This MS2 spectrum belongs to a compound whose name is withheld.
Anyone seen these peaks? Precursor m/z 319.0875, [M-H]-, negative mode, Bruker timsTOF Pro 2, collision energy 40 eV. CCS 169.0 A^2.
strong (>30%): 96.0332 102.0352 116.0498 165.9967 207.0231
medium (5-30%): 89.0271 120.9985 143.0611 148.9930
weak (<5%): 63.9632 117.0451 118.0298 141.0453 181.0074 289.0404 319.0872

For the [M-H]- case the neutral comes to 319.0875 + 1.0073 = 320.0948 Da.
74 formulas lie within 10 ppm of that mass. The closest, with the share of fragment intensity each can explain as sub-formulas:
C14H16N4O3S +1.5 ppm, 100%
C11H17FN4O4S -2.1 ppm, 100%
C12H21N2O4PS -3.7 ppm, 99%
C9H17ClN8OS +4.1 ppm, 98%
C11H14F2N4O5 +4.8 ppm, 98%
Parsimony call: C14H16N4O3S (+1.5 ppm, RDBE 9) beats C11H17FN4O4S, which covers the fragments equally but needs more heteroatom kinds.
Can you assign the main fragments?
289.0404 C12H9N4O3S-, loss of C2H6
207.0231 C9H7N2O2S-, loss of C5H8N2O
181.0074 C7H5N2O2S-, loss of C7H10N2O
165.9967 C7H4NO2S-, loss of C7H11N3O
102.0352 C7H4N-, loss of C7H11N3O3S
96.0332 C4H4N2O-, loss of C10H11N2O2S
89.0271 C6H3N-, loss of C8H12N3O3S
63.9632 O2S-, loss of C14H15N4O
Cleavage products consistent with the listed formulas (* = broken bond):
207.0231 *C(C)NS(=O)(=O)c1cccc(C#N)c1
181.0074 *NS(=O)(=O)c1cccc(C#N)c1
165.9967 *S(=O)(=O)c1cccc(C#N)c1
102.0352 *c1cccc(C#N)c1
The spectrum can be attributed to 3-cyano-N-[1-(4-methoxy-1-methyl-1H-pyrazol-3-yl)ethyl]benzene-1-sulfonamide, C14H16N4O3S, COc1cn(C)nc1C(C)NS(=O)(=O)c1cccc(C#N)c1.
